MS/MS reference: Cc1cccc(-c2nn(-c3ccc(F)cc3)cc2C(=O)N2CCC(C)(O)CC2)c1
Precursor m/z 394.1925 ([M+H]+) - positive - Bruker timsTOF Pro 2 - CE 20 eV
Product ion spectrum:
279.093 (100, C17H12FN2O+), 376.183 (22, C23H23FN3O+), 394.194 (46, C23H25FN3O2+)
